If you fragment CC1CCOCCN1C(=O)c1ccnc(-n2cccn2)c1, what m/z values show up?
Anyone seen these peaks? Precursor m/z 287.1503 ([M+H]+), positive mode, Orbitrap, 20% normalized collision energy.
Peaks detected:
(287.150,100) C15H19N4O2+,
(233.103,12) C11H13N4O2+,
(215.093,24) C11H11N4O+,
(172.050,12) C9H6N3O+
